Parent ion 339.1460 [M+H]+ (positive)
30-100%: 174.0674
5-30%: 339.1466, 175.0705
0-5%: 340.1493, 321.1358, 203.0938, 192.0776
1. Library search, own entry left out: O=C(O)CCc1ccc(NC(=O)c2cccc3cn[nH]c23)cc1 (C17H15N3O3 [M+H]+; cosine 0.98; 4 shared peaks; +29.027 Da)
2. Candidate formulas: C18H18N4O3 (+2.5 ppm), C18H26O2S2 (+3.8 ppm), C8H19ClF4N8 (+8.8 ppm); 52 CHNOPSFCl formulas within 10 ppm
3. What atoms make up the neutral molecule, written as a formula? C18H18N4O3
4. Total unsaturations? 12
5. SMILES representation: Cc1cc(C)n2ncc(C(=O)NCC(C(=O)O)c3ccccc3)c2n1
6. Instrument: Bruker timsTOF Pro 2
7. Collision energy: 20 eV
8. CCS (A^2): 176.5
